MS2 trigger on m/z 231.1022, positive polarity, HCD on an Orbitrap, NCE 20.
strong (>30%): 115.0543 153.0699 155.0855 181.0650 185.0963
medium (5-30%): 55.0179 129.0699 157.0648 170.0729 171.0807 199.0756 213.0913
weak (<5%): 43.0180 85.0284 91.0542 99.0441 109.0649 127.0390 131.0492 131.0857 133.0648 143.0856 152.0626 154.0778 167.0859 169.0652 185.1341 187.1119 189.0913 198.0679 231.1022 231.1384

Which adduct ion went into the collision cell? [M+H]+
Neutral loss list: CH2O2 (formic acid (or H2O + CO)) to 185.0963
Which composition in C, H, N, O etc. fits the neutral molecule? C14H14O3
Assigned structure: COC1=CC(=O)OC(C=Cc2ccccc2)C1
What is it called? Kawain
Primary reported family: Piperaceae
